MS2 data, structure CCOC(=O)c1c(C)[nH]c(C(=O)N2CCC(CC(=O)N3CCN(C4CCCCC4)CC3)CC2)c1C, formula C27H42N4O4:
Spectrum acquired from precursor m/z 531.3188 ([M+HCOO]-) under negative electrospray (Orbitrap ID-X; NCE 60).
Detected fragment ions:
|ProductMz|Intensity [%]|
|:-:|:-:|
|44.9977|2|
|124.0761|4|
|137.0712|8|
|163.0868|16|
|166.0864|4|
|209.0922|14|
|235.1078|70|
|245.1285|19|
|273.1236|5|
|317.1495|100|
|329.1974|3|
|413.2917|22|
|485.3128|47|
